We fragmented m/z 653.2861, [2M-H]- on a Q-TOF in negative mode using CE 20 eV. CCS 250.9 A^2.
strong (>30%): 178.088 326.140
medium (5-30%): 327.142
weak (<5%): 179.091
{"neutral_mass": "327.1471", "formula": "C19H21NO4", "precursor_ion": "C38H41N2O8-", "groups": "carboxylic acid; amide; methoxy; benzene ring", "smiles": "OC(=O)C(CNC(=O)C(C)c1ccc(OC)cc1)c1ccccc1"}
